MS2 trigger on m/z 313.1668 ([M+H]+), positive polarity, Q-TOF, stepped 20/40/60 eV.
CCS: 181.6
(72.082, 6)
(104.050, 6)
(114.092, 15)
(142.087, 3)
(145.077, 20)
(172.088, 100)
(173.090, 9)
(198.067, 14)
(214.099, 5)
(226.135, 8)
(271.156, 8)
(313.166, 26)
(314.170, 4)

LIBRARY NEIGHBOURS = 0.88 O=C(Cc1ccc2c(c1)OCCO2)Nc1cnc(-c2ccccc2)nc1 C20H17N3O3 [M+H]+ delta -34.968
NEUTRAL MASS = 312.1586
FORMULA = C17H20N4O2
RDBE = 10
SMILES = CCCC(NC(C)=O)C(=O)Nc1cnc(-c2ccccc2)nc1
NAME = 2-acetamido-N-(2-phenylpyrimidin-5-yl)pentanamide
